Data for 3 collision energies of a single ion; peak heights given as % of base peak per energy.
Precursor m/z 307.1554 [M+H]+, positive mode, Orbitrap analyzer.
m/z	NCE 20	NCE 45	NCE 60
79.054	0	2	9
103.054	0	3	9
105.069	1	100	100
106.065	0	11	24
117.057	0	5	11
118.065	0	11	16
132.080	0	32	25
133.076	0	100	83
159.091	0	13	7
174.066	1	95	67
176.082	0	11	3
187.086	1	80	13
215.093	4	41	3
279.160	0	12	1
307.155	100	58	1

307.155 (C18H19N4O+) is most intense at low collision energy but is overtaken by 105.069 (C8H9+) at high collision energy.
- Give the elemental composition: C18H18N4O
- Give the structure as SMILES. Cc1ccc(Cc2n[nH]c(N(C)c3ccccc3)nc2=O)cc1
